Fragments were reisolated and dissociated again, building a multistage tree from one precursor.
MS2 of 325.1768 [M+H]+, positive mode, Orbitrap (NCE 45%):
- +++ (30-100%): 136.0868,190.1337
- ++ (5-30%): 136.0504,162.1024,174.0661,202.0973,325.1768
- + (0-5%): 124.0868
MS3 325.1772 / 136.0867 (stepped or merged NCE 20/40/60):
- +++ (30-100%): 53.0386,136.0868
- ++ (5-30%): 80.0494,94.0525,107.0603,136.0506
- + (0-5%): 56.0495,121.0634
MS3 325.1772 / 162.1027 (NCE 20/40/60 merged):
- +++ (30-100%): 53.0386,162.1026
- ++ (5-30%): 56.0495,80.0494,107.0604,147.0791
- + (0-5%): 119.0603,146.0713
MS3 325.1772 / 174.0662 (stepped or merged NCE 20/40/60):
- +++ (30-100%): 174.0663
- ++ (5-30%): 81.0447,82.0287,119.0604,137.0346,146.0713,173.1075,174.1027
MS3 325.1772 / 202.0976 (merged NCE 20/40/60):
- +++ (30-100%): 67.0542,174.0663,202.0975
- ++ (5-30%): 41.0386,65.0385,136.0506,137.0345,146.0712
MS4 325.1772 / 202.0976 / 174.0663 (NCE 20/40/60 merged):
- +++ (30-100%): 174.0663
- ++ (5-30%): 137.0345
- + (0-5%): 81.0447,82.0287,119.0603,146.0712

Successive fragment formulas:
C17H21N6O+, minus C10H11N3O gives C7H10N3+
C17H21N6O+, minus C8H9N3O gives C9H12N3+
C17H21N6O+, minus C8H13N3 gives C9H8N3O+
C17H21N6O+, minus C6H9N3 gives C11H12N3O+, minus C2H4 gives C9H8N3O+
formula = C17H20N6O
smiles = CCc1cc(N2CCC(n3c(=O)[nH]c4cccnc43)CC2)ncn1
